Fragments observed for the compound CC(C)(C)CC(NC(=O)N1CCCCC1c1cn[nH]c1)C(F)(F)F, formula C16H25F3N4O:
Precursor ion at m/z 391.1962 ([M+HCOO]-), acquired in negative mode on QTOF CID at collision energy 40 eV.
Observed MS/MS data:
large (over 30%): [176.0827 [C9H10N3O-]]
medium (5 to 30%): [148.0954 [C7H12F2N-] / 150.1024 [C8H12N3-] / 174.0747 / 194.0801 [C8H11F3NO-]]
small (up to 5%): [194.0660 / 275.1845]
CCS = 265.0
